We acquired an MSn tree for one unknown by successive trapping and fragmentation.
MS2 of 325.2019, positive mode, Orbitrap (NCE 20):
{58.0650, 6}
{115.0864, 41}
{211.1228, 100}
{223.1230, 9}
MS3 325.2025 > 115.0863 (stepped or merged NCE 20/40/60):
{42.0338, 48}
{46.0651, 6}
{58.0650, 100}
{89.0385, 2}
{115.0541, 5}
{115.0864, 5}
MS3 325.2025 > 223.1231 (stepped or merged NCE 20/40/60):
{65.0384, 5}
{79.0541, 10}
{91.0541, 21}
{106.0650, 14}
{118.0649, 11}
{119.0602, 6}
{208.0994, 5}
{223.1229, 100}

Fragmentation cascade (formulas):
C19H25N4O+ -(C14H14N2)-> C5H11N2O+
C19H25N4O+ -(C4H10N2O)-> C15H15N2+
{"adduct": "[M+H]+", "formula": "C19H24N4O", "smiles": "CCNC(=O)CN1CC=C(c2cnn(-c3ccc(C)cc3)c2)CC1"}
